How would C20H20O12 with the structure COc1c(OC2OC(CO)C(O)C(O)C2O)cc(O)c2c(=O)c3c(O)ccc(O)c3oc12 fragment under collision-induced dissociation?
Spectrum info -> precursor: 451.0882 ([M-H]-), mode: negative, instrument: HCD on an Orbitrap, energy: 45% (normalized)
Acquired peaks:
229.0132:3 245.0080:14 273.0026:100 274.0106:42 289.0341:8 436.0634:3
